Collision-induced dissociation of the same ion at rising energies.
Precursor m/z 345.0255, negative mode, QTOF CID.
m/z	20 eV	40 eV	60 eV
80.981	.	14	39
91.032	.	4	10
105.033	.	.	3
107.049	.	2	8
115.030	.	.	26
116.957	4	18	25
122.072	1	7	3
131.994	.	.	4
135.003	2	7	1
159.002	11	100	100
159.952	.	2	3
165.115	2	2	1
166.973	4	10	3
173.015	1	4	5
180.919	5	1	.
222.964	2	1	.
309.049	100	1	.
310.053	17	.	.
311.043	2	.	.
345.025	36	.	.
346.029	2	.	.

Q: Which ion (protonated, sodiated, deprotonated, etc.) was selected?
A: [M-H]-
Q: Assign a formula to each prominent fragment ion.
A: 309.049 C12H13N4O2S2-, 116.957 C4H2ClS-, 80.981 C4HS-
Q: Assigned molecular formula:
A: C12H15ClN4O2S2
Q: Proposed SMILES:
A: CN1CCN(S(=O)(=O)c2ccc(Cl)s2)CC1c1ncc[nH]1
